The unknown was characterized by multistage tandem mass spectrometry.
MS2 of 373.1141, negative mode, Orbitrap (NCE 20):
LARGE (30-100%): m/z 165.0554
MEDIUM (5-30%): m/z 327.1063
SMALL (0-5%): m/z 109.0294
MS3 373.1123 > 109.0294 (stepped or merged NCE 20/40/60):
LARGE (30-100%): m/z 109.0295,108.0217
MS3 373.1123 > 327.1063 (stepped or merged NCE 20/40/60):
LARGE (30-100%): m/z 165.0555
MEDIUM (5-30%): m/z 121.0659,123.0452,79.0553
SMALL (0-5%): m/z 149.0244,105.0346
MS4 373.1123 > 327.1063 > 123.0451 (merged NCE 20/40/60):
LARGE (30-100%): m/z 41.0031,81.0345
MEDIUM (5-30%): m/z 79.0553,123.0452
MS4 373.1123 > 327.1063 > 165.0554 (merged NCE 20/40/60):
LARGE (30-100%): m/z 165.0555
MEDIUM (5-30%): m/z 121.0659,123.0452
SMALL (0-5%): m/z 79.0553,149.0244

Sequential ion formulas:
C16H21O10- -(C10H16O8)-> C6H5O2-
C16H21O10- -(CH2O2)-> C15H19O8- -(C8H12O6)-> C7H7O2-
C16H21O10- -(CH2O2)-> C15H19O8- -(C6H10O5)-> C9H9O3-
Which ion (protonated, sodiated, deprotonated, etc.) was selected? [M+HCOO]-
MolecularFormula: C15H20O8
Structure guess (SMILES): CC(=O)c1c(C)cc(OC2OC(CO)C(O)C(O)C2O)cc1O
